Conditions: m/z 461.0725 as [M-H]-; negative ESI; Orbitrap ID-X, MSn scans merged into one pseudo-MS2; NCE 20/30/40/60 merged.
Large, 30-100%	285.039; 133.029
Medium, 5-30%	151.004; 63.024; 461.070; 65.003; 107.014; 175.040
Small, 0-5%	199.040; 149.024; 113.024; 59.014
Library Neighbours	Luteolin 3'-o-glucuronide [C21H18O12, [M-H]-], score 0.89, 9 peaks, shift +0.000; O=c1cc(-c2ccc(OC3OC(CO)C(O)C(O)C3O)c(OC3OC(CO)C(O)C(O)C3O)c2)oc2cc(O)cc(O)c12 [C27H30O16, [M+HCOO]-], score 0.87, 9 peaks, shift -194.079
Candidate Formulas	C21H18O12 (-0.1 ppm), C15H11FN10O7 (+0.3 ppm), C16H22Cl2F6O4 (-0.3 ppm), C31H11FN2O2 (-1.5 ppm), C16H19ClF4N2O7 (-4.1 ppm); 211 CHNOPSFCl formulas within 5 ppm
Formula	C21H18O12
Precursor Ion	C21H17O12-
Fragments	151.004 C7H3O4-; 133.029 C8H5O2-; 107.014 C6H3O2-; 65.003 C4HO-; 63.024 C5H3-
Name	Luteolin-7-glucuronide
Smiles	c1c(-c2ccc(O)c(O)c2)oc2cc(OC3OC(C(=O)O)C(O)C(O)C3O)cc(O)c2c1=O
Reported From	Cynara cardunculus, Sonchus arvensis, Tanacetum parthenium, Origanum vulgare, among others
